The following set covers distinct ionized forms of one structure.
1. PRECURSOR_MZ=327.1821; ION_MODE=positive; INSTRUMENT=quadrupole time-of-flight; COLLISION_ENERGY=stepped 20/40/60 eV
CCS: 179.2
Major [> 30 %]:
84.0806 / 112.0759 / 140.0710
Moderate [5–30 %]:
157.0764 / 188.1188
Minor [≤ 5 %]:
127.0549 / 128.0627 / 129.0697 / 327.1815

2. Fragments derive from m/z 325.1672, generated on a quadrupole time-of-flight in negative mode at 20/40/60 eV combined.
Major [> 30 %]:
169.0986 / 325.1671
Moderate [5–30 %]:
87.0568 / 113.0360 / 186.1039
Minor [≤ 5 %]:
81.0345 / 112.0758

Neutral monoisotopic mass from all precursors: 326.1748 from 327.1821 as [M+H]+, 326.1745 from 325.1672 as [M-H]-.
{"formula": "C18H22N4O2", "fragments": "from the [M-H]- precursor, 186.1039 C11H12N3-, 169.0986 C8H13N2O2-, 113.0360 C4H5N2O2-, 87.0568 C3H7N2O-", "smiles": "c1(-c2cc(CN(C)C(=O)CN3CCCCC3=O)n[nH]2)ccccc1"}
